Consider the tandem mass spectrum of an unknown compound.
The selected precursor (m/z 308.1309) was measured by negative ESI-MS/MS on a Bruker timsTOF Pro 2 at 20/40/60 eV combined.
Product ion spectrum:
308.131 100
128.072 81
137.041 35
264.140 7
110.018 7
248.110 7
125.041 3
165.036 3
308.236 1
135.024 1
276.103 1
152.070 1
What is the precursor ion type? [M-H]-. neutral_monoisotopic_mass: 309.1376. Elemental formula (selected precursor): C16H19FNO4-. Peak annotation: 264.140 C15H19FNO2-; 248.110 C14H15FNO2-; 137.041 C8H6FO-; 128.072 C6H10NO2-; 125.041 C7H6FO-; 110.018 C6H3FO-. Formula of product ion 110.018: C6H3FO-. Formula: C16H20FNO4. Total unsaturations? 7. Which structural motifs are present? carboxylic acid; amide; methoxy; benzene ring; piperidine; aryl fluoride. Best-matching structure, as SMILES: COc1ccc(CCC(=O)N2CCC(C(=O)O)CC2)cc1F.
